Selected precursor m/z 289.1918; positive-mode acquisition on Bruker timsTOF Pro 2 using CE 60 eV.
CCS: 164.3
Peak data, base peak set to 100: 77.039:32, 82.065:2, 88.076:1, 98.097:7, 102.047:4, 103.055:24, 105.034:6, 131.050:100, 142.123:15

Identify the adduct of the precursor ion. [M+H]+. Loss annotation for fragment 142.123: C9H9NO. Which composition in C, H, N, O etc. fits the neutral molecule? C17H24N2O2. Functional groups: alcohol; secondary amine; tertiary amine; benzene ring; piperidine; furan. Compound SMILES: OCCN1CCC(CNCc2cc3ccccc3o2)CC1. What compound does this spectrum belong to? 2-[4-({[(1-benzofuran-2-yl)methyl]amino}methyl)piperidin-1-yl]ethan-1-ol.
